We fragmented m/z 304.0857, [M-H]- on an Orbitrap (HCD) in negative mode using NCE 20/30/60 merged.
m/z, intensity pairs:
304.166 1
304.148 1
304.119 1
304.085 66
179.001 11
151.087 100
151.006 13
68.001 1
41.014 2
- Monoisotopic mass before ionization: 305.0931
- Determine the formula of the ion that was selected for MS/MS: C15H15ClN3O2-
- Top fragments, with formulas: 179.001 C8H4ClN2O-
- Composition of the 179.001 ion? C8H4ClN2O-
- The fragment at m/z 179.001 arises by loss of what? C7H11NO
- Molecular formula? C15H16ClN3O2
- Rings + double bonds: 9
- Which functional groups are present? amide; benzene ring; aryl chloride
- Give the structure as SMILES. O=C(Nc1nnc(-c2ccccc2Cl)o1)C1CCCCC1
- Give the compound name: N-[5-(2-chlorophenyl)-1,3,4-oxadiazol-2-yl]cyclohexanecarboxamide
